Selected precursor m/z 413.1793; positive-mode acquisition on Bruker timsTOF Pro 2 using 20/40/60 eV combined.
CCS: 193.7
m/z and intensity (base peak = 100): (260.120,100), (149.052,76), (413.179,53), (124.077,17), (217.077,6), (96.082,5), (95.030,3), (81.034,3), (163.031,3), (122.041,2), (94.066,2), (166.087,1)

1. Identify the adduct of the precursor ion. [M+H]+
2. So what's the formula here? C22H22F2N4O2
3. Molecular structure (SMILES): c1(-c2noc(C3CCCN(CCC(=O)Nc4cccc(F)c4)C3)n2)ccc(F)cc1
